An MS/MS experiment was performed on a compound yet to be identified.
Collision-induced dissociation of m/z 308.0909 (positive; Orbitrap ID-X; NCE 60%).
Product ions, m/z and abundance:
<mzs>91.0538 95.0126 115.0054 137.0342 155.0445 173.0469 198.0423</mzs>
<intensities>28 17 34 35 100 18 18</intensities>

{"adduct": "[M+H]+", "formula": "C13H14ClN5O2", "smiles": "C1C(Cn2cc(Cl)cn2)CN1C(=O)c1ccc(=O)n(C)n1"}
